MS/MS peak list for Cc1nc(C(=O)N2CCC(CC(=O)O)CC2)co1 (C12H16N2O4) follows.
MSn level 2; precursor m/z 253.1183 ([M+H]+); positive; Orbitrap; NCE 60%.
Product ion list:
# Dominant, 30-100%
54.0336 [C3H4N+] / 128.0338
# Intermediate, 5-30%
82.0283 [C4H4NO+] / 82.0647 [C5H8N+] / 110.0233 [C5H4NO2+]
# Minor, 0-5%
83.0487 [C5H7O+]
